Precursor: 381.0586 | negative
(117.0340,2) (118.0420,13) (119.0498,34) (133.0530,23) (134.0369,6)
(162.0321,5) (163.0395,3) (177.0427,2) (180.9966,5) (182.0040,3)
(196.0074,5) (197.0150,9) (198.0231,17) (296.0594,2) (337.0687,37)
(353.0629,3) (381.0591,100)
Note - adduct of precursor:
[M-H]-
Candidate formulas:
C16H18N2O5S2 (+0.4 ppm), C17H17ClFN2O3P (+2.5 ppm), C12H15F5O8 (-7.4 ppm), C12H19F4O5PS (+8.3 ppm); 196 CHNOPSFCl formulas within 10 ppm
Composition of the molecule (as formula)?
C16H18N2O5S2
Major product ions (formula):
337.0687 C15H17N2O3S2-; 198.0231 C8H8NO3S-; 119.0498 C8H7O-
Which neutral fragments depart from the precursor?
CO2 (carbon dioxide) to 337.0687
Structure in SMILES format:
CCC(C)(NS(=O)(=O)c1ccc2c(c1)CC(C(=O)O)O2)c1nccs1
Proper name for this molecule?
5-{[2-(1,3-thiazol-2-yl)butan-2-yl]sulfamoyl}-2,3-dihydro-1-benzofuran-2-carboxylic acid
MS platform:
Bruker timsTOF Pro 2
Energy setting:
stepped 20/40/60 eV
CCS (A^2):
178.1
